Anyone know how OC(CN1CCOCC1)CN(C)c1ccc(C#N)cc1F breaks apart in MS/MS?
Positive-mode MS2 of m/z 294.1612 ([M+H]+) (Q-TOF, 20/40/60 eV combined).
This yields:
100.0763	70	C5H10NO+
102.0343	2	C7H4N+
116.0502	5
134.0409	2	C8H5FN+
144.1030	100	C7H14NO2+
147.0361	10	C8H4FN2+
148.0421	6
163.0676	61	C9H8FN2+
207.0936	13	C11H12FN2O+
294.1615	74	C15H21FN3O2+
